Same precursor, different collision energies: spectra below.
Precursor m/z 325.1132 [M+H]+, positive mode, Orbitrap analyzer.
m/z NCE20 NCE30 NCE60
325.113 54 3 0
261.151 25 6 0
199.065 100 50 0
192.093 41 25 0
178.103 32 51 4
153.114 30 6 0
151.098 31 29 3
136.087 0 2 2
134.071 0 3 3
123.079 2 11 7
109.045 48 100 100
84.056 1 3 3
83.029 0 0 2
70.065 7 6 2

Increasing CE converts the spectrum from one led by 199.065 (C7H11N4OS+) to one led by 109.045 (C7H6F+).
- Can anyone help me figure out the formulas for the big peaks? 199.065 C7H11N4OS+, 153.114 C7H13N4+, 151.098 C7H11N4+, 123.079 C6H9N3+, 109.045 C7H6F+
- Elemental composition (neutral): C14H17FN4O2S
- Annotated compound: 3-{1-[(3-FLUOROPHENYL)METHANESULFONYL]PYRROLIDIN-2-YL}-5-METHYL-4H-1,2,4-TRIAZOLE
- SMILES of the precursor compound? Cc1nc(C2CCCN2S(=O)(=O)Cc2cccc(F)c2)n[nH]1
